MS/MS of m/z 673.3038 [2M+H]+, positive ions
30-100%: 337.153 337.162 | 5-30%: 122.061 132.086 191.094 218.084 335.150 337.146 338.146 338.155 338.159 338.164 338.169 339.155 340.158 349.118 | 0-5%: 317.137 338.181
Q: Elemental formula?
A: C17H21FN2O4
Q: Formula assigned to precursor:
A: C34H43F2N4O8+
Q: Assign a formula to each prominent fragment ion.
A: 122.061 C4H9FNO2+
Q: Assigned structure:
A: O=C(COc1cccc(N2CCCC2=O)c1)N1CCOC(CF)C1
Q: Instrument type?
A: Bruker timsTOF Pro 2
Q: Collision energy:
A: 40 eV
Q: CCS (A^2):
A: 242.9
